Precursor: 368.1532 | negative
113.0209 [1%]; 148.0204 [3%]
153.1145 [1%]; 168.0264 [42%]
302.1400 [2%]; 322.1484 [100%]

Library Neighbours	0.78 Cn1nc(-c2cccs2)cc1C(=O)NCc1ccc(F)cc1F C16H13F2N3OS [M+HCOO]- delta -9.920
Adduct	[M+HCOO]-
Neutral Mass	323.1558
Candidate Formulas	C12H26ClN5OS (+1.0 ppm), C15H19F2N5O (-2.4 ppm), C10H22FN7O2S (+3.2 ppm), C17H22FNO4 (+5.3 ppm), C13H27ClN3O2P (+6.4 ppm); 29 CHNOPSFCl formulas within 10 ppm
Formula	C15H19F2N5O
Fragments	322.1484 C15H18F2N5O-, 168.0264 C8H4F2NO-
Neutral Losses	CH2O2 (formic acid from the adduct) to 322.1484
Smiles	CN(C)CCn1cc(NC(=O)NCc2cc(F)ccc2F)cn1
Instrument	Bruker timsTOF Pro 2
Collision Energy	20 eV
Ccs	195.2
